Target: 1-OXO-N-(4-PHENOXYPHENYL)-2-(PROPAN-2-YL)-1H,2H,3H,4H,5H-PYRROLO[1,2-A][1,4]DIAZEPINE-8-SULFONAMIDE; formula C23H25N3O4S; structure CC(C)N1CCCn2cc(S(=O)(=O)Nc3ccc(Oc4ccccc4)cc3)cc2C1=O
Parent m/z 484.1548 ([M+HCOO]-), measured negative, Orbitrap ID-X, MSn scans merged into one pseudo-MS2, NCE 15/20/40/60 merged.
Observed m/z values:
- Abundant: 191.1188, 255.0805, 438.1491
- Less abundant: 149.0719, 183.0687, 213.0338, 361.1096, 396.1019
- Low abundance: 41.9984, 66.0349, 128.9891, 163.1241, 190.1108, 313.0647, 319.0627
